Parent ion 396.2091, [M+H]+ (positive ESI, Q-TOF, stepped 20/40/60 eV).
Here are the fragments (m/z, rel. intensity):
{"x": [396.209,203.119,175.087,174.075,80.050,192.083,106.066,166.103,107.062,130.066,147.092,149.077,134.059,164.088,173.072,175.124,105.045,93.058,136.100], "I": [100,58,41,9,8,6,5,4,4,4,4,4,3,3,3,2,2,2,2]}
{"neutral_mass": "395.2009", "precursor_ion": "C23H27FN3O2+", "fragments": "192.083 C11H11FNO+; 166.103 C10H13FN+; 149.077 C10H10F+; 134.059 C8H8NO+; 106.066 C7H8N+", "formula": "C23H26FN3O2", "rdbe": "12", "groups": "amide; lactam; benzene ring; pyridine; aryl fluoride", "smiles": "CCN1C(=O)CCC(C(=O)N2CCc3cc(F)cc(C)c3C2)C1c1ccncc1"}
